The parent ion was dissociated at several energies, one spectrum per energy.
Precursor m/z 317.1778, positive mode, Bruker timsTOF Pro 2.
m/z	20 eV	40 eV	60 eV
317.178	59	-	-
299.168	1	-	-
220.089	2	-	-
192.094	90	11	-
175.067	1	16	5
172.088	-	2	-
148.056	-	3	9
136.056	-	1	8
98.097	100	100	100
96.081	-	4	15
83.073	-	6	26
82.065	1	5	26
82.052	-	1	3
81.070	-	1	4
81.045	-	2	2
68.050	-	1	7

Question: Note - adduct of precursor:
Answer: [M+H]+
Question: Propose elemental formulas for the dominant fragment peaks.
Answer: 192.094 C10H11FN3+, 175.067 C10H8FN2+, 98.097 C6H12N+, 96.081 C6H10N+, 83.073 C5H9N+, 82.065 C5H8N+
Question: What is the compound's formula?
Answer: C17H21FN4O
Question: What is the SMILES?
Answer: Cc1c(NC(=O)C2NCCC2(C)C)cnn1-c1ccccc1F
